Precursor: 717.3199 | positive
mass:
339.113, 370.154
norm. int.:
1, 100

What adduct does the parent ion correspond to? [2M+Na]+. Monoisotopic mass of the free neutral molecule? 347.1645. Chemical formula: C18H22FN3O3. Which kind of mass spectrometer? Bruker timsTOF Pro 2. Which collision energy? 60 eV. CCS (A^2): 255.5.
